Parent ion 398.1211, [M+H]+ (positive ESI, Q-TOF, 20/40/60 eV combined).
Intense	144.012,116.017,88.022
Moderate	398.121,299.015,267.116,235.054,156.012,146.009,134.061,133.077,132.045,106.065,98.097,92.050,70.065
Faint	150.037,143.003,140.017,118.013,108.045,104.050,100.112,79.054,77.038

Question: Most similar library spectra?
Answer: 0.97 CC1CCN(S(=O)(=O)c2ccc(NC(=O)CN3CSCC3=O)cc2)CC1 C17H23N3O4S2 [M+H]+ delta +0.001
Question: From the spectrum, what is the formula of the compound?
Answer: C17H23N3O4S2
Question: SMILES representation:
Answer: O=C(CN1CSCC1=O)Nc1ccc(S(=O)(=O)N2CCCCCC2)cc1
Question: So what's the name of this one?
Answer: N-[4-(azepane-1-sulfonyl)phenyl]-2-(4-oxo-1,3-thiazolidin-3-yl)acetamide
